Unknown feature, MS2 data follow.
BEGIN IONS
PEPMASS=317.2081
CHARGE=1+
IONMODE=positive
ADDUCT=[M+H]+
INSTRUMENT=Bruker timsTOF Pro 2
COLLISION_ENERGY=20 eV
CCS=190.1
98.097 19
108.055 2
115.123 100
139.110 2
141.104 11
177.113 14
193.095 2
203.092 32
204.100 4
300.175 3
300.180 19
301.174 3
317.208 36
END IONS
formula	C16H24N6O
smiles	CC(C)c1nnc2ccc(NC(=O)N3CCCCC3CN)cn12
